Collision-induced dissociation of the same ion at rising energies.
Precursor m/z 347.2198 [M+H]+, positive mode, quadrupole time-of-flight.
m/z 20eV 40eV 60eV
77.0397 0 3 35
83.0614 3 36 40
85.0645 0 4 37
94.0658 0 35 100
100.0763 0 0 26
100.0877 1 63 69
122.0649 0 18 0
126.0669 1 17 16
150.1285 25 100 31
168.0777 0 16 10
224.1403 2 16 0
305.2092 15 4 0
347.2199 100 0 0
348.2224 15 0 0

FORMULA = C17H26N6O2
SMILES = CC(=O)N(C)CCc1noc(C2CCc3nnn(CC(C)C)c3C2)n1
